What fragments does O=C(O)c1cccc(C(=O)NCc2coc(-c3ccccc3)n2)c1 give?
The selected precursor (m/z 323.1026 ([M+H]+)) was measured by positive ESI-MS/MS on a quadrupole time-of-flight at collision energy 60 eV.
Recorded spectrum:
ions = [(77.039, 210), (93.034, 54), (102.047, 24), (103.055, 1000), (121.029, 383), (130.066, 71), (149.026, 164)]
CCS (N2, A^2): 179.1
